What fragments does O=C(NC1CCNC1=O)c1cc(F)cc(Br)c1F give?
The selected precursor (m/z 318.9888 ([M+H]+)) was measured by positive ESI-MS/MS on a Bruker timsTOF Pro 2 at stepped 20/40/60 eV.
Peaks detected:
318.9895 <34%>,
300.9790 <64%>,
272.9842 <8%>,
261.9678 <4%>,
243.9571 <4%>,
218.9258 <100%>,
217.9414 <6%>,
190.9309 <41%>,
112.0124 <26%>,
84.0448 <14%>
